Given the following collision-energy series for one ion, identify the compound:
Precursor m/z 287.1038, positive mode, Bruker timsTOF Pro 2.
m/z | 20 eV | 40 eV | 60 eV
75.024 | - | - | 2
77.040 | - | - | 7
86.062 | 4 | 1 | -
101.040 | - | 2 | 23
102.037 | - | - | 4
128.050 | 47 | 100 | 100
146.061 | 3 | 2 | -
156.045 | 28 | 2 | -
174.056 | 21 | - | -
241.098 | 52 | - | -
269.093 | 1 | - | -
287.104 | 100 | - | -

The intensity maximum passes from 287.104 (C15H15N2O4+) at low energy to 128.050 (C9H6N+) at high energy.
Q: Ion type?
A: [M+H]+
Q: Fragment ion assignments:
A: 241.098 C14H13N2O2+, 156.045 C10H6NO+, 128.050 C9H6N+
Q: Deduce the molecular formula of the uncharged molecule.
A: C15H14N2O4
Q: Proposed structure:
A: O=C(O)C1COCCN1C(=O)c1nccc2ccccc12
